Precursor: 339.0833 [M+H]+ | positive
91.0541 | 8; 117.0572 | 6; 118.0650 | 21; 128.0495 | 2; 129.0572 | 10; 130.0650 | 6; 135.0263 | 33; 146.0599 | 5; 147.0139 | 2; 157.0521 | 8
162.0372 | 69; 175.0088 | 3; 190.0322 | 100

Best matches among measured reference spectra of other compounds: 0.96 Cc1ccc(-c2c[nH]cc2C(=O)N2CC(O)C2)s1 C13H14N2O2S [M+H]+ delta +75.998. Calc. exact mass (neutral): 338.0759. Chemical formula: C15H18N2O3S2. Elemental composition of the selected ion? C15H19N2O3S2+. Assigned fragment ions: 190.0322 C10H8NOS+; 162.0372 C9H8NS+; 146.0599 C9H8NO+. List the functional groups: amide, sulfone, pyrrolidine, thiophene. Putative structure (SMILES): Cc1ccc(-c2c[nH]cc2C(=O)N2CCC(S(C)(=O)=O)C2)s1. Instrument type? Orbitrap ID-X. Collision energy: NCE 60%.
